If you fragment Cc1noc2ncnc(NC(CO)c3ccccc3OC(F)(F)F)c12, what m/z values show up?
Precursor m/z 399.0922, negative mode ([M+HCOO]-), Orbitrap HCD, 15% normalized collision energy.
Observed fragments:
84.9901:7[CF3O-] 161.0463:2[C7H5N4O-] 323.0755:29[C14H10F3N4O2-] 353.0860:100[C15H12F3N4O3-] 355.0658:2
